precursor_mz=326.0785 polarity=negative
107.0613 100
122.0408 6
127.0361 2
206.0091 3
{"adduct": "[M-H]-", "neutral_mass": "327.0853", "formula": "C14H15F2N3O2S", "fragments": "206.0091 C7H6F2NO2S-; 107.0613 C6H7N2-", "smiles": "n1ccnc(CCNS(=O)(=O)c2ccc(C(F)F)cc2)c1C", "instrument": "Bruker timsTOF Pro 2", "collision_energy": "40 eV", "ccs": "170.7"}
